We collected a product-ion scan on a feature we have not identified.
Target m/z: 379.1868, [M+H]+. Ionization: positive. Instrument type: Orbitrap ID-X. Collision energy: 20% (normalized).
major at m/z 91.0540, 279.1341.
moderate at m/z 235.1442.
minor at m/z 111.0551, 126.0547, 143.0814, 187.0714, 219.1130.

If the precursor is [M+H]+, then M = 379.1868 - 1.0073 = 378.1795 Da.
Against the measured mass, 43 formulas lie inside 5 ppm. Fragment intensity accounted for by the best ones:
C19H26N2O6 +1.2 ppm, 100%
C17H28F2N2O3S +1.7 ppm, 99%
C13H27N6O5P +3.9 ppm, 99%
Parsimony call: C19H26N2O6 (+1.2 ppm, RDBE 8) beats C13H27N6O5P, which covers the fragments equally but needs more heteroatom kinds.
Can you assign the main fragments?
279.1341 C14H19N2O4+, loss of C5H8O2 (Boc group as isobutene + CO2)
235.1442 C13H19N2O2+, loss of C6H8O4
143.0814 C6H11N2O2+, loss of C13H16O4
91.0540 C7H7+, loss of C12H20N2O6; benzyl/tropylium
Fragment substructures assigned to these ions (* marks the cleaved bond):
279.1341 *NC1CC(C(=O)OC)N(C(=O)OCc2ccccc2)C1
143.0814 *NC1CC(C(=O)OC)N(*)C1
91.0540 *Cc1ccccc1
The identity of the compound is COC(=O)C1CC(NC(=O)OC(C)(C)C)CN1C(=O)OCc1ccccc1, formula C19H26N2O6.
